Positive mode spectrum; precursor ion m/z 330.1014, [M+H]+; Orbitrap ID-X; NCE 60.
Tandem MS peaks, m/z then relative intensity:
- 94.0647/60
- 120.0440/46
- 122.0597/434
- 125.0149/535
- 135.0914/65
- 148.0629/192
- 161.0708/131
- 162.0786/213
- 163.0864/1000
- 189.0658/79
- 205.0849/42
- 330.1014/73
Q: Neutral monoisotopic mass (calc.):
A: 329.0931
Q: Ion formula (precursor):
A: C17H17ClN3O2+
Q: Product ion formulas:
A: 163.0864 C9H11N2O+; 161.0708 C9H9N2O+; 125.0149 C7H6Cl+
Q: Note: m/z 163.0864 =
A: C9H11N2O+
Q: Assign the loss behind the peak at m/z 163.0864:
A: C8H6ClNO
Q: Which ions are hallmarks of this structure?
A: 125.0149 = chlorobenzyl
Q: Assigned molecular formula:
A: C17H16ClN3O2
Q: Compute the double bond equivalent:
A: 11
Q: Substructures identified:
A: amide, benzene ring, pyridine, aryl chloride
Q: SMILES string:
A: Cn1ccc2c(cc(C(=O)NCc3cccc(Cl)c3)n2C)c1=O
Q: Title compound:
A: N-[(3-CHLOROPHENYL)METHYL]-1,5-DIMETHYL-4-OXO-1H,4H,5H-PYRROLO[3,2-C]PYRIDINE-2-CARBOXAMIDE
